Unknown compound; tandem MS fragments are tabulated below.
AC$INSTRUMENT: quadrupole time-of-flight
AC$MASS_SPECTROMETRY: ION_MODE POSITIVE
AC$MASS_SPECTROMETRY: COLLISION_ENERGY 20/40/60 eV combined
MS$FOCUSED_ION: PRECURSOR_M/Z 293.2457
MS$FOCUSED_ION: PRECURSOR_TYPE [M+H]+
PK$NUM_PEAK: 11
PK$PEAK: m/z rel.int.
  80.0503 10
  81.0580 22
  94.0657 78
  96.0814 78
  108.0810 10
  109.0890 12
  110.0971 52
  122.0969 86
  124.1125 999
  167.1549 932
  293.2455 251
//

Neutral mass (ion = [M+H]+): 293.2457 - 1.0073 = 292.2384 Da.
For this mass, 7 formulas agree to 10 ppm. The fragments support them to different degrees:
C12H29FN6O -0.9 ppm, 1%
C17H31F3 +2.2 ppm, 0%
C15H28N6 +3.0 ppm, 100%
C19H32O2 -6.2 ppm, 0%
The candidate C15H28N6 wins on explained fragment intensity; error +3.0 ppm, RDBE 5.
Identify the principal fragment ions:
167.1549 C10H19N2+, loss of C5H10N4
124.1125 C8H14N+, loss of C7H15N5
122.0969 C8H12N+, loss of C7H17N5
96.0814 C6H10N+, loss of C9H19N5
94.0657 C6H8N+, loss of C9H21N5
Fragmentation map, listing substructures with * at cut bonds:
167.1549 *CN1CCC2(CCCN(C)C2)C1
96.0814 *C1(*)CCCN(C)C1
94.0657 *C1(*)CCCN(C)C1
Conclusion: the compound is CCCCn1nnnc1CN1CCC2(CCCN(C)C2)C1, formula C15H28N6.
Stereo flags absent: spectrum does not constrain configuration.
